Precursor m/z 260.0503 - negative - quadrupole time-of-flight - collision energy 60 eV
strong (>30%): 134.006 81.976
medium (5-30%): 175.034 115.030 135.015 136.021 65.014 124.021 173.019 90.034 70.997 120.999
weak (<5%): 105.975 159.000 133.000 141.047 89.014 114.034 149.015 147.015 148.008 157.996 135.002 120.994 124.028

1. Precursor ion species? [M-H]-
2. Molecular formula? C12H11N3O2S
3. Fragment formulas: 175.034 C9H7N2S-; 173.019 C9H5N2S-; 136.021 C7H6NS-; 135.015 C7H5NS-; 134.006 C7H4NS-; 124.021 C6H6NS-; 120.999 C6H3NS-; 65.014 C3HN2-
4. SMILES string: c1(C(=O)Nc2sc(C)c(C)c2C#N)cc(C)no1
5. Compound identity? N-(3-cyano-4,5-dimethylthiophen-2-yl)-3-methyl-1,2-oxazole-5-carboxamide
